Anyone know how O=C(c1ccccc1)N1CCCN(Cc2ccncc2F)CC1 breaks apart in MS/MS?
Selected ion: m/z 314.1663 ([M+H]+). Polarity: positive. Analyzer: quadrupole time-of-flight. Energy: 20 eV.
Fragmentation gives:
105.0337/36 [C7H5O+];162.0920/41 [C10H12NO+];165.0831/3 [C9H10FN2+];167.0986/4 [C9H12FN2+];174.0916/3 [C11H12NO+];208.1251/5 [C11H15FN3+];271.1241/12 [C16H16FN2O+];314.1668/100 [C18H21FN3O+]
